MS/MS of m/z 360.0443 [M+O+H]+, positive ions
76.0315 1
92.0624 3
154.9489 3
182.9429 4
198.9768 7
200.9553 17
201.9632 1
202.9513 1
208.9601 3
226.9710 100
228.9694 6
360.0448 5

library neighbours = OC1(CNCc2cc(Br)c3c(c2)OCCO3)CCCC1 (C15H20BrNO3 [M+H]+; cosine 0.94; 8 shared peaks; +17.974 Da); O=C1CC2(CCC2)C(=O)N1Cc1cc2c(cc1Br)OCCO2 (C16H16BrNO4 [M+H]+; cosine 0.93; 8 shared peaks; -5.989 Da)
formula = C14H18BrNO4
fragments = 226.9710 C9H8BrO2+, 200.9553 C7H6BrO2+, 198.9768 C8H8BrO+, 182.9429 C7H4BrO+
smiles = O1CCOc2cc(Br)c(CN3CC(O)C(CO)C3)cc21
instrument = Bruker timsTOF Pro 2
collision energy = 20/40/60 eV combined
ccs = 169.1
